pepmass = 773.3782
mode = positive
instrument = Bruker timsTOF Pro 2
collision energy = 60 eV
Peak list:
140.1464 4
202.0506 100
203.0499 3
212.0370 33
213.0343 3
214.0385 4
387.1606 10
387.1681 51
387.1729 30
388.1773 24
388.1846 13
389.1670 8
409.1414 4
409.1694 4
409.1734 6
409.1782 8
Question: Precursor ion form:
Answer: [2M+H]+
Question: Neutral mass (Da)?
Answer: 386.1842
Question: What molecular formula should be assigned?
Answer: C21H26N2O5
Question: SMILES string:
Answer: CC(OC(=O)c1cccc(N2C(=O)CCC2=O)c1)C(=O)NCC1CCCCC1
